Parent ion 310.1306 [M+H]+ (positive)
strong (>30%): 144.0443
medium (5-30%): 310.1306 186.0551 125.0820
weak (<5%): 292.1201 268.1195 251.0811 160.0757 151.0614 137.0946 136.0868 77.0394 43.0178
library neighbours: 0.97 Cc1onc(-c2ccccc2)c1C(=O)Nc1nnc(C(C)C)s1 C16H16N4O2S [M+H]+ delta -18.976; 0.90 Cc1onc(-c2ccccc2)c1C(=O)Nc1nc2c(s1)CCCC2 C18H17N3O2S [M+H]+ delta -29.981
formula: C16H15N5O2
smiles: Cc1onc(-c2ccccc2)c1C(=O)Nc1nncn1C1CC1
instrument: Orbitrap ID-X
collision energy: NCE 30
